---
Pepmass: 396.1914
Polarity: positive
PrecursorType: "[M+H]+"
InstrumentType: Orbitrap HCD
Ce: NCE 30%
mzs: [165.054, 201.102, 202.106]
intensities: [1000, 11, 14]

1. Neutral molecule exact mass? 395.1845
2. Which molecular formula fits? C22H25N3O4
3. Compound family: Diazinanes / Piperazines
4. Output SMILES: C1CN(C(=O)c2ccc(OC)c(OC)c2)CCN1c1ccc2c(c1)CCC(=O)N2
5. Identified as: vesnarinone
